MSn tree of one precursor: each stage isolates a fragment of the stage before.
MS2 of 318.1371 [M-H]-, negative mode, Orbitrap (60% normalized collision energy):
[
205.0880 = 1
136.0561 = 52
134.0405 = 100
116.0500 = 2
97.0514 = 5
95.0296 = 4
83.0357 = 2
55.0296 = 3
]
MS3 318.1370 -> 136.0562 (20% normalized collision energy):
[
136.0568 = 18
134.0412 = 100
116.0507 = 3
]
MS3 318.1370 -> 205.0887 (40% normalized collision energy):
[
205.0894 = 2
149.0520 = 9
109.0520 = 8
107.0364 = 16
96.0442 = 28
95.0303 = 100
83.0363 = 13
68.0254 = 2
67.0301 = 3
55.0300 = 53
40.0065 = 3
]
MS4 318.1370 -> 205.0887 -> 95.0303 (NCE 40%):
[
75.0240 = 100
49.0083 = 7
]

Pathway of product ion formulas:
C15H17FN5O2- -(C7H10N4O2)-> C8H7FN-
{"formula": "C15H18FN5O2", "smiles": "Cn1cnnc1N1CCN(C(C(=O)O)c2ccc(F)cc2)CC1"}
